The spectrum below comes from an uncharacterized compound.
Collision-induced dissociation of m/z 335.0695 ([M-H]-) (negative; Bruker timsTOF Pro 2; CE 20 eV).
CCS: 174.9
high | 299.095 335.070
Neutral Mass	336.0778
Fragments	299.095 C18H11N4O-
Formula	C18H13ClN4O
Groups	benzene ring, pyridine, pyrazole, pyrimidine
Smiles	Cc1cccc2c(=O)[nH]c(C(Cl)=Cc3cnn4ccccc34)nc12
